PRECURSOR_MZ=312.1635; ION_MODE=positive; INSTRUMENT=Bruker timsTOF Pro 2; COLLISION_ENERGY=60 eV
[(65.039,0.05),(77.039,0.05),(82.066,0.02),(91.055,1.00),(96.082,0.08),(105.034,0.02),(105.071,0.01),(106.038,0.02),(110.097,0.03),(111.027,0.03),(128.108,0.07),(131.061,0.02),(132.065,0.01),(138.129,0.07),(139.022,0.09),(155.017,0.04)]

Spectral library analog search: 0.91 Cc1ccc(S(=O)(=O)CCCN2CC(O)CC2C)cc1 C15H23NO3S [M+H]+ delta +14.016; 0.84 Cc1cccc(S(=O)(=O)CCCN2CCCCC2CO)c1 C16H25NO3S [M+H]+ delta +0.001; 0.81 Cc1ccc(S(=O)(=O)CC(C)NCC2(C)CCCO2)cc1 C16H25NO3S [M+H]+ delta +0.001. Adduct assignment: [M+H]+. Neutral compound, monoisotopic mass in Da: 311.1555. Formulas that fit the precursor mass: C9H25N7OS2 (+0.1 ppm), C16H23ClFN3 (-0.7 ppm), C16H25NO3S (+2.3 ppm), C14H27F2NS2 (+3.0 ppm), C9H19F6N5 (+5.7 ppm); 23 CHNOPSFCl formulas within 10 ppm. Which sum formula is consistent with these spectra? C16H25NO3S. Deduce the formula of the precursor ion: C16H26NO3S+. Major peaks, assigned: 139.022 C7H7OS+, 96.082 C6H10N+, 91.055 C7H7+. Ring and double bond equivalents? 5. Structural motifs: sulfone; alcohol; tertiary amine; benzene ring; piperidine. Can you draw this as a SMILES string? Cc1ccc(S(=O)(=O)CCCN2CCC(C)C(O)C2)cc1.
